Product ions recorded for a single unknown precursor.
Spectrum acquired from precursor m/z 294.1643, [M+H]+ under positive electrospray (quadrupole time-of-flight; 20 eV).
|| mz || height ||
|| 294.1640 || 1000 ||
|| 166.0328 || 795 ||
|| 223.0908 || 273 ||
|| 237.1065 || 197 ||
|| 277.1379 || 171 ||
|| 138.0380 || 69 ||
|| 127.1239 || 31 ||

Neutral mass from [M+H]+: 294.1643 - 1.0073 = 293.1570 Da.
How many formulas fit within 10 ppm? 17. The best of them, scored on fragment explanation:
C10H18F3N7 -1.9 ppm, 44%
C15H23N3OS +2.9 ppm, 100%
C12H21F2N3O3 +6.6 ppm, 96%
C8H20FN9S +8.1 ppm, 48%
Looks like C15H23N3OS is the answer: fragments fit, +2.9 ppm, RDBE 6.
Key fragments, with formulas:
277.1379 C15H21N2OS+, loss of ammonia (H3N)
237.1065 C12H17N2OS+, loss of C3H7N
223.0908 C11H15N2OS+, loss of C4H9N
166.0328 C8H8NOS+, loss of C7H16N2
138.0380 C7H8NS+, loss of C8H16N2O
127.1239 C7H15N2+, loss of C8H9NOS
The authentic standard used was rac-(3R,5S)-1-[2-(cyclopropylmethyl)-1,3-thiazole-5-carbonyl]-3-ethyl-5-methylpiperazine, C15H23N3OS, SMILES CCC1CN(C(=O)c2cnc(CC3CC3)s2)CC(C)N1.
